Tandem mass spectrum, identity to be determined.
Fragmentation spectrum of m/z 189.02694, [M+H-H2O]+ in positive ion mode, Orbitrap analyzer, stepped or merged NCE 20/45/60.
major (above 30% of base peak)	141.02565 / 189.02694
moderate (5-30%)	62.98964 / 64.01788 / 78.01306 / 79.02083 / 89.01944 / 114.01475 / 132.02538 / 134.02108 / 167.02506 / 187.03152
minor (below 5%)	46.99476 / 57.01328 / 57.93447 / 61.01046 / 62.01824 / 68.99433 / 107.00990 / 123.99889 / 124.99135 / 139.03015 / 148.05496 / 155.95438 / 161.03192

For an [M+H-H2O]+ ion, the uncharged species has mass 189.02694 + 17.0033 = 206.0302 Da.
There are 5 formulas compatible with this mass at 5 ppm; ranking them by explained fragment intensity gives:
C7H5F3N2O2 -0.4 ppm, 73%
C5H10N4OS2 +3.0 ppm, 12%
C8H9F2O2P -2.9 ppm, 8%
For C7H5F3N2O2, m/z 68.99433 corresponds to CF3+; C5H10N4OS2 offers no such fragment.
Top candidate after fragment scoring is C7H5F3N2O2 at -0.4 ppm with RDBE 5.
Annotated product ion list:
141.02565 C6H3F2N2+, loss of CHFO
139.03015 C6H4FN2O+, loss of CF2
68.99433 CF3+, loss of C6H4N2O
Fragment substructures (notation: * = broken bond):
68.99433 *C(F)(F)F
Matched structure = 2-AMINO-4-(TRIFLUOROMETHYL)NICOTINIC ACID, C7H5F3N2O2, Nc1nccc(C(F)(F)F)c1C(=O)O
